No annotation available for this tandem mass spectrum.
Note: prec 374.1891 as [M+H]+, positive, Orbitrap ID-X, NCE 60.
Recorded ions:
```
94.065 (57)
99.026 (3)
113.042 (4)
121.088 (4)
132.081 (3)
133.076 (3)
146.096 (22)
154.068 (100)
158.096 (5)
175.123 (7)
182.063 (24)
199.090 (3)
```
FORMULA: C20H27N3O2S
SMILES: Cc1sc(CC(=O)N2CCC(O)(Cc3ccncc3)CC2)nc1C(C)C
